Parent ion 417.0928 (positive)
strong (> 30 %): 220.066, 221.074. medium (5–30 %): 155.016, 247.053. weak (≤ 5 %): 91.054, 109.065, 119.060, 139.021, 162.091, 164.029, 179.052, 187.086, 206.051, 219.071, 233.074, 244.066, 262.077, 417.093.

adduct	[M+H]+
candidate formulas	C17H24ClF3O2S2 (-0.7 ppm), C20H20N2O4S2 (-2.2 ppm), C17H21O10P (-4.1 ppm), C17H21FN2O5S2 (-5.0 ppm); 134 CHNOPSFCl formulas within 5 ppm
formula	C20H20N2O4S2
smiles	COc1ccc(-c2nc(NC(=O)CS(=O)(=O)c3ccc(C)cc3)sc2C)cc1
instrument	Orbitrap ID-X
collision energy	NCE 45%
